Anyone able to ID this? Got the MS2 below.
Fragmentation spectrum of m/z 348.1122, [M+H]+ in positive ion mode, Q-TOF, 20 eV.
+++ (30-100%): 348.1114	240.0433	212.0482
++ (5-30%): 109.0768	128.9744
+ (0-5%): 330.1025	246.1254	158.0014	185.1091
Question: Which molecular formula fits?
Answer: C17H18ClN3O3
Question: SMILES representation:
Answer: Cc1ccc(NC(=O)C2CCN(C(=O)c3ccc(Cl)o3)CC2)nc1
